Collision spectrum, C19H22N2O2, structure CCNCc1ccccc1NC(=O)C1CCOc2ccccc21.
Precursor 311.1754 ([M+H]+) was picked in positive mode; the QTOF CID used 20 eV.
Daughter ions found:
266.118=999 311.176=280 238.123=94 133.065=30 106.065=26
Collision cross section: 174.4
